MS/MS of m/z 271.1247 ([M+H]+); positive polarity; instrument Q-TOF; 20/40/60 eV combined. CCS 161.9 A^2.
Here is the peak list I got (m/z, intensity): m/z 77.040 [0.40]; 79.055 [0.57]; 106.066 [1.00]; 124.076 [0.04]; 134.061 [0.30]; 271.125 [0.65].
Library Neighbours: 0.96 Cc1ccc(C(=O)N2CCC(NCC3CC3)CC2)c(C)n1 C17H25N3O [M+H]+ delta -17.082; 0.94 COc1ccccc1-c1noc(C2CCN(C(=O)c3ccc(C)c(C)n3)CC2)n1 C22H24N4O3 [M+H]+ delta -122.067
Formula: C16H15FN2O
Fragments: 134.061 C8H8NO+
Rdbe: 10
Smiles: O=C(c1cccc(CC)n1)N1CCc2cc(F)ccc21
